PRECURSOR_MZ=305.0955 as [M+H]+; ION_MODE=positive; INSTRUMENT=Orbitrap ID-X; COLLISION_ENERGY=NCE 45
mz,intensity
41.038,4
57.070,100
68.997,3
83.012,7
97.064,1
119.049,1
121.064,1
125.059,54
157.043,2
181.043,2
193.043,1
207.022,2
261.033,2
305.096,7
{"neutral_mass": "304.0882", "formula": "C15H16N2O3S", "diagnostic_ions": "57.070 = butyl cation", "rdbe": "9", "smiles": "CCCCc1c(O)nc2sc3cc(OC)ccc3n2c1=O"}
